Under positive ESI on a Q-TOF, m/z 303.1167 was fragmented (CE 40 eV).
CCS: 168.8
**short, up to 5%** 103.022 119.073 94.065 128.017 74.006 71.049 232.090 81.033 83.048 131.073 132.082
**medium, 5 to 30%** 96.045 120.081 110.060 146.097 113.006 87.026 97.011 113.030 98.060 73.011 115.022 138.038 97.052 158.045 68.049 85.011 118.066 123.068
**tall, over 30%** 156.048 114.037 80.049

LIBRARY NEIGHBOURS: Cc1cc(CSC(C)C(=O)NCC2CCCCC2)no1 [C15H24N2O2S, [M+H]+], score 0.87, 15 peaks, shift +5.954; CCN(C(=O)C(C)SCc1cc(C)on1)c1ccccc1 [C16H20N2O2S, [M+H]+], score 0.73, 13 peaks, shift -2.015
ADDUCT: [M+H]+
CANDIDATE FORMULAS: C16H18N2O2S (+1.7 ppm), C12H18N2O7 (-6.5 ppm), C9H18F3N4O2P (-8.4 ppm); 49 CHNOPSFCl formulas within 10 ppm
FORMULA: C16H18N2O2S
FRAGMENTS: 156.048 C7H10NOS+, 114.037 C5H8NS+, 80.049 C5H6N+
SMILES: Cc1cc(CSC(C)C(=O)N2CCc3ccccc32)no1
